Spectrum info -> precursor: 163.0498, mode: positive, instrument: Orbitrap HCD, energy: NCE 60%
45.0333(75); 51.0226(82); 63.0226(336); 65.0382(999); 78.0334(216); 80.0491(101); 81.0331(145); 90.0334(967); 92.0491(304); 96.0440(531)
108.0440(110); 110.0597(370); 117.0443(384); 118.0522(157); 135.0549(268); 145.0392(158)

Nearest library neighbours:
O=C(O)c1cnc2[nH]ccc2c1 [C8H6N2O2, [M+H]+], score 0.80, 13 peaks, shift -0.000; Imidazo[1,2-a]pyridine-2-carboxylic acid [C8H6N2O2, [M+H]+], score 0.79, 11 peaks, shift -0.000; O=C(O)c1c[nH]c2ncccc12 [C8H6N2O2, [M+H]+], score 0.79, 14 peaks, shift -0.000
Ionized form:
[M+H]+
How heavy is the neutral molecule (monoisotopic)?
162.0429
Formula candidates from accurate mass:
C8H6N2O2 (-2.5 ppm)
Predicted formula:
C8H6N2O2
Determine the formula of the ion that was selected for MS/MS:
C8H7N2O2+
Key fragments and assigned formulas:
145.0392 C8H5N2O+; 135.0549 C7H7N2O+; 118.0522 C7H6N2+; 117.0443 C7H5N2+
Anyone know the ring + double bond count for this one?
7
Which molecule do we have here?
Pyrazolo[1,5-a]pyridine-3-carboxylic acid
Q: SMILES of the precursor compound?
O=C(O)c1cnn2ccccc12
